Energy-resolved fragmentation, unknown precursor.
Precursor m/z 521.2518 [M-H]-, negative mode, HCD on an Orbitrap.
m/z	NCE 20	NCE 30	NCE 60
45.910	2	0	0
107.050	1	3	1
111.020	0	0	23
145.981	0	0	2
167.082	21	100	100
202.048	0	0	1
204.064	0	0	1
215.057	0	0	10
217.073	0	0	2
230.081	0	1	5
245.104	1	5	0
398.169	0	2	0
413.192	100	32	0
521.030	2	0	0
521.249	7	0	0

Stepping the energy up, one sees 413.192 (C20H25N6O4-) lose its lead to 167.082 (C8H11N2O2-).
{"fragments": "413.192 C20H25N6O4-; 167.082 C8H11N2O2-", "formula": "C27H34N6O5", "smiles": "COc1cc2nc(N3CCN(C(=O)OCc4ccccc4)C(C(=O)NC(C)(C)C)C3)nc(N)c2cc1OC"}
